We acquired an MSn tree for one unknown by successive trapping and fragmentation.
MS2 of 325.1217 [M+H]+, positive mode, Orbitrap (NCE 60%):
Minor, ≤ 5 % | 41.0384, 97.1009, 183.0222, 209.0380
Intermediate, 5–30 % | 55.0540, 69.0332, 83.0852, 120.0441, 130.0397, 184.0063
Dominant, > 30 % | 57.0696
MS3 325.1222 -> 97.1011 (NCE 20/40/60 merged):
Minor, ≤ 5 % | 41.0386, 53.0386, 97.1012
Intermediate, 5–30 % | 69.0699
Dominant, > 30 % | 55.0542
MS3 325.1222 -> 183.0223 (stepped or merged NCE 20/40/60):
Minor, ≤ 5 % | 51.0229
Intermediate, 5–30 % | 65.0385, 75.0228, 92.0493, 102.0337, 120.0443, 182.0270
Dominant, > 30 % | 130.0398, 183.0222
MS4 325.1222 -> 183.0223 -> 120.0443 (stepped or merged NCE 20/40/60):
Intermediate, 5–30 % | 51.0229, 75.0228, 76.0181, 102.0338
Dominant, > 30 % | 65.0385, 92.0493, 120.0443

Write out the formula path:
C15H21N2O4S+ -(C8H8N2O4S)-> C7H13+
C15H21N2O4S+ -(C8H14O2)-> C7H7N2O2S+
Formula	C15H20N2O4S
Smiles	CC(C)(C)CC(CC(=O)O)NS(=O)(=O)c1ccccc1C#N
